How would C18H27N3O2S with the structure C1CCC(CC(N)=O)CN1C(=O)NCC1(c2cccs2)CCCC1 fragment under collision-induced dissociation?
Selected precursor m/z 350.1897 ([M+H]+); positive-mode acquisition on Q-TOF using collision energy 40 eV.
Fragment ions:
169.0978;34  152.0714;4  143.1188;10  126.0921;100  124.0766;8  109.0654;4  108.0814;3  97.0114;4  84.0816;3  83.0501;2  81.0707;3
CCS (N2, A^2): 180.4
